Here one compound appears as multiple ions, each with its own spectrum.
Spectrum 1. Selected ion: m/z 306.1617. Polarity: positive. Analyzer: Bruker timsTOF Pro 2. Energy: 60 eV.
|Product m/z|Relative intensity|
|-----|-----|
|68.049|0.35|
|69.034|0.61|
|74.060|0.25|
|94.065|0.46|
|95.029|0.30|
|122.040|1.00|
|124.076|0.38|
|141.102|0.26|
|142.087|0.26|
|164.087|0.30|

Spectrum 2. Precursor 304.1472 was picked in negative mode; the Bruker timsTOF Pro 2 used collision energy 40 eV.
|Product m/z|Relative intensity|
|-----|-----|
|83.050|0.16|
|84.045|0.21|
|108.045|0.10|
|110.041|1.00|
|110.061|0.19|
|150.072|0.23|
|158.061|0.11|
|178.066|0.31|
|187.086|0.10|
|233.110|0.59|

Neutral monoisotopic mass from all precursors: 305.1544 from 306.1617 as [M+H]+, 305.1545 from 304.1472 as [M-H]-.
- Give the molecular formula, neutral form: C16H20FN3O2
- Assigned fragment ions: from the [M-H]- precursor, 233.110 C13H14FN2O-, 150.072 C9H9FN-, 110.061 C6H8NO-, 110.041 C6H5FN-, 84.045 C4H6NO-
- Proposed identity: N-(1-acetylazetidin-3-yl)-1-(2-fluorophenyl)pyrrolidine-3-carboxamide
- Structure, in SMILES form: C1C(NC(=O)C2CCN(c3ccccc3F)C2)CN1C(C)=O
